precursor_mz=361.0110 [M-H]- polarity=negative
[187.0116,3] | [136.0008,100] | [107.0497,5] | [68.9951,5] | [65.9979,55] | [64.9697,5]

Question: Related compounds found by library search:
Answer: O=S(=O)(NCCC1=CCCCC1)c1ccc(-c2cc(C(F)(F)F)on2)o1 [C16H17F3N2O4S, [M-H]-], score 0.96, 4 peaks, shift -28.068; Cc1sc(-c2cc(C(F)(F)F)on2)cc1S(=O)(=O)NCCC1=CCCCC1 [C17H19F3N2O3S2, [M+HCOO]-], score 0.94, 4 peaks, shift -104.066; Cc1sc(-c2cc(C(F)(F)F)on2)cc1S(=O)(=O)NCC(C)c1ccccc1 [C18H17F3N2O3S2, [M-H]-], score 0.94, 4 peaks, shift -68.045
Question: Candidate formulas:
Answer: C13H9F3N2O5S (-0.4 ppm), C10H8ClFN6O6 (+1.3 ppm), C10H4FN10O3P (-1.9 ppm); 89 CHNOPSFCl formulas within 5 ppm
Question: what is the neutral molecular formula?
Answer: C13H9F3N2O5S
Question: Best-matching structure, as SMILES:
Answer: O=S(=O)(NCc1ccco1)c1ccc(-c2cc(C(F)(F)F)on2)o1
Question: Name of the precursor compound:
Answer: N-[(FURAN-2-YL)METHYL]-5-[5-(TRIFLUOROMETHYL)-1,2-OXAZOL-3-YL]FURAN-2-SULFONAMIDE
Question: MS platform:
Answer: Orbitrap ID-X
Question: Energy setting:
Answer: NCE 60
